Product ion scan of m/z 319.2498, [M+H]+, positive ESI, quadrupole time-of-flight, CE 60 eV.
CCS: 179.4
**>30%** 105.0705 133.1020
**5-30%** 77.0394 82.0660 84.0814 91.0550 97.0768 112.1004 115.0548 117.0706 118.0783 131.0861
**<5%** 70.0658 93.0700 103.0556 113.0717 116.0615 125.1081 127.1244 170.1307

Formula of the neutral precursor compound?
C18H30N4O
Give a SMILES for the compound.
Cc1cc(C)c(CNC(=O)NCC2CN(C)CCN2C)c(C)c1
